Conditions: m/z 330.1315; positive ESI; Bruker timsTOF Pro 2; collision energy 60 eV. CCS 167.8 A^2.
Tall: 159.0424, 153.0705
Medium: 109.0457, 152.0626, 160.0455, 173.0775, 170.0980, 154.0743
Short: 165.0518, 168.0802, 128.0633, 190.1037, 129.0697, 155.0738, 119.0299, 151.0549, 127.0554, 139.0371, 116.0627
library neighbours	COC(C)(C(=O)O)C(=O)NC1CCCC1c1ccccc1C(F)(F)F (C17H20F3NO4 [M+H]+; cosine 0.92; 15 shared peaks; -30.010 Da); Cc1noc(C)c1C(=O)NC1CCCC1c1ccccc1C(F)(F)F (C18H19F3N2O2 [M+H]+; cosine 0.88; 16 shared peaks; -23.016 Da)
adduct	[M+H]+
formula	C16H18F3NO3
fragments	168.0802 C12H10N+; 159.0424 C8H6F3+; 129.0697 C10H9+
smiles	CC(C(=O)O)C(=O)NC1CCCC1c1ccccc1C(F)(F)F
